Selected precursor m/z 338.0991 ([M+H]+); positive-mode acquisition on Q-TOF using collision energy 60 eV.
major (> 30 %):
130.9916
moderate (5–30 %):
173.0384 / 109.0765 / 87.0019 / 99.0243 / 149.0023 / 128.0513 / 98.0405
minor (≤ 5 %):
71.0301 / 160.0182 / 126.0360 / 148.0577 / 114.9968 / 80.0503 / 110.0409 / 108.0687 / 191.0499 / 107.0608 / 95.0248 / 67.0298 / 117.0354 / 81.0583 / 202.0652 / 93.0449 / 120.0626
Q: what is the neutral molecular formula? C12H17F2N3O4S
Substance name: 4,4-difluoro-1-{[1-(propan-2-yl)-1H-imidazol-4-yl]sulfonyl}piperidine-3-carboxylic acid
Structure, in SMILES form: CC(C)n1cnc(S(=O)(=O)N2CCC(F)(F)C(C(=O)O)C2)c1
